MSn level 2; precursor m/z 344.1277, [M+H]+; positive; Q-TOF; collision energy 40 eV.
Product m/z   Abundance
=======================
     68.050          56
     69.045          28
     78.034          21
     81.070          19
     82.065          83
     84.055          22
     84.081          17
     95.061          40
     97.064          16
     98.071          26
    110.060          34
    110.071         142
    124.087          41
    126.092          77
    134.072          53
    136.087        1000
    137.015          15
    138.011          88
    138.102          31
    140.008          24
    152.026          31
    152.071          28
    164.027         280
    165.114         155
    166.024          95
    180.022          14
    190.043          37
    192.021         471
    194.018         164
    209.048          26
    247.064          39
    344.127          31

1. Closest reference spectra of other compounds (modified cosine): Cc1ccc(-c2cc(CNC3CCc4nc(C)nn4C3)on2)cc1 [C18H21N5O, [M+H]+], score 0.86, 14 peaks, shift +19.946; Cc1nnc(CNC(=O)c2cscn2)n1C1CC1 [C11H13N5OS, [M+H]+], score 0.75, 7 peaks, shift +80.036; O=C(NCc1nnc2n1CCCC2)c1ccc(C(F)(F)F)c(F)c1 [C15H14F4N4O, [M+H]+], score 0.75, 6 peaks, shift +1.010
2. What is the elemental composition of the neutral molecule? C17H18ClN5O
3. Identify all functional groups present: secondary amine, benzene ring, aryl chloride
4. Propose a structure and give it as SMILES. Cc1nc2n(n1)CC(NCc1cc(-c3ccc(Cl)cc3)no1)CC2
